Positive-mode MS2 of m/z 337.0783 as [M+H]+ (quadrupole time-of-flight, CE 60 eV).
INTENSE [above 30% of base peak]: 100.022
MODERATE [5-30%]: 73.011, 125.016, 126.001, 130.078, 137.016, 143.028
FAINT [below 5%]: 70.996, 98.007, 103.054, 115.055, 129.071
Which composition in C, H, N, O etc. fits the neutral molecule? C16H17ClN2O2S. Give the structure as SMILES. Cc1ncsc1C(=O)NC1(c2ccc(Cl)cc2)CCOCC1.
